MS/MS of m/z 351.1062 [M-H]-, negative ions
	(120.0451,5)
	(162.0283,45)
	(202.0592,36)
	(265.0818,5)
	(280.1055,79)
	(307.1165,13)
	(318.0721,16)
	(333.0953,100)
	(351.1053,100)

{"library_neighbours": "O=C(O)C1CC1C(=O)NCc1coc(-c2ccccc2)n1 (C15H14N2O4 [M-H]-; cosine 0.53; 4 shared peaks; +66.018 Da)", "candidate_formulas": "C16H23F3OS2 (-2.2 ppm), C22H13FN4 (+3.0 ppm), C16H15F3N4O2 (-3.5 ppm); 50 CHNOPSFCl formulas within 5 ppm", "formula": "C16H15F3N4O2", "precursor_ion": "C16H14F3N4O2-", "fragments": "333.0953 C16H12F3N4O-, 280.1055 C14H13F3N3-, 162.0283 C5H3F3N3-", "smiles": "CC1(C)c2cccc(C(=O)NO)c2CN1c1cnc(C(F)(F)F)cn1", "instrument": "Orbitrap ID-X", "collision_energy": "20% (normalized)"}
